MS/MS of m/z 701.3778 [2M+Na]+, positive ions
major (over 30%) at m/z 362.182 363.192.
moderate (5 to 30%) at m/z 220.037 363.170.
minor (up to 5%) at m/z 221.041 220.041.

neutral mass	339.1947
formula	C20H25N3O2
smiles	CC(C)CN1CCN(C(=O)c2ccc(-c3ccccc3)[nH]c2=O)CC1
instrument	Bruker timsTOF Pro 2
collision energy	20/40/60 eV combined
